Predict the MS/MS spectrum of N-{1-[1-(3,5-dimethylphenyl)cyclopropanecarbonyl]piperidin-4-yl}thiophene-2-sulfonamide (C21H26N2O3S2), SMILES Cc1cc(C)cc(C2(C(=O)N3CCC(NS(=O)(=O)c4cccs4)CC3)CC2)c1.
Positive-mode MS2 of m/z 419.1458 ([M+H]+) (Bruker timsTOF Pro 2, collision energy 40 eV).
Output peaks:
105.070	7
117.070	4
129.070	2
130.078	9
143.086	3
145.102	100
Ion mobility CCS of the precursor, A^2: 200.7
